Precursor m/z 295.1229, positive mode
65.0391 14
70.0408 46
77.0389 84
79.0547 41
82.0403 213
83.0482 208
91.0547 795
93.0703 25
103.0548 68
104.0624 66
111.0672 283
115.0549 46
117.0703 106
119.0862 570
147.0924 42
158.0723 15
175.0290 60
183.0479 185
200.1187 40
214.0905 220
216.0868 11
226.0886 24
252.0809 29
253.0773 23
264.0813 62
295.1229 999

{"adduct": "[M+H]+", "candidate_formulas": "C21H14N2 (-0.3 ppm), C7H17F3N4O5 (+1.8 ppm), C13H18N4O2S (+2.0 ppm), C10H16F2N4O4 (+5.7 ppm), C15H19ClN2O2 (+7.2 ppm); 31 CHNOPSFCl formulas within 10 ppm", "formula": "C13H18N4O2S", "smiles": "CC(C)c1cccc(S(=O)(=O)N(C)Cc2nnc[nH]2)c1", "name": "N-methyl-3-(propan-2-yl)-N-[(4H-1,2,4-triazol-3-yl)methyl]benzene-1-sulfonamide", "instrument": "Bruker timsTOF Pro 2", "collision_energy": "20/40/60 eV combined", "ccs": "173.8"}
